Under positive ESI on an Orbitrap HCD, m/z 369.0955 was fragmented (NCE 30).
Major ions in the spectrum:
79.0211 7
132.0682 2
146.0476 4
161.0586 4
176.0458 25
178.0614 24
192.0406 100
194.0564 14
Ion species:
[M+H]+
Which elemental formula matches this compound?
C16H12N6O5
Which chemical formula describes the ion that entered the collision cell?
C16H13N6O5+
Note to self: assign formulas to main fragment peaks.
194.0564 C8H8N3O3+; 192.0406 C8H6N3O3+; 178.0614 C8H8N3O2+; 176.0458 C8H6N3O2+; 146.0476 C8H6N2O+
Seeing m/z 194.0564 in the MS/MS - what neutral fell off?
C8H5N3O2
Functional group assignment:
nitro, benzene ring, imidazole
What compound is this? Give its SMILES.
O=[N+]([O-])c1ccc2nc(COCc3nc4ccc([N+](=O)[O-])cc4[nH]3)[nH]c2c1
